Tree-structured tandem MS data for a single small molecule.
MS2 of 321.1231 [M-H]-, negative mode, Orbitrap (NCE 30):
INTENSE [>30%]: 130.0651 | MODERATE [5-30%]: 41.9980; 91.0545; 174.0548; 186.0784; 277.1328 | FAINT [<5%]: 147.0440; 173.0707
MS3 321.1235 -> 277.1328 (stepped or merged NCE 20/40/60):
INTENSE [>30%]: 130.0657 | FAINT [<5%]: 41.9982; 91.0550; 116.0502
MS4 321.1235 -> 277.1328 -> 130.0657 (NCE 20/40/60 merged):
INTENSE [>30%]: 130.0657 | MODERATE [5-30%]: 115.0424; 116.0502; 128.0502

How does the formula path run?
C19H17N2O3- -(CO2)-> C18H17N2O- -(C9H9NO)-> C9H8N-
- Suggest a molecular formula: C19H18N2O3
- Proposed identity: EiM08-36801
- Output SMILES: Cn1c(C(=O)NC(Cc2ccccc2)C(=O)O)cc2ccccc21
